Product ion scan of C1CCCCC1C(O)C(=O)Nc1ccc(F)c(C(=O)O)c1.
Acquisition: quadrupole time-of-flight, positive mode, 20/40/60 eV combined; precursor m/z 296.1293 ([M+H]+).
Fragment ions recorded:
strong (>30%): 154.031 278.119
medium (5-30%): 81.071 95.086 97.102 106.030 134.024 156.046 182.026 236.109 260.108 296.130
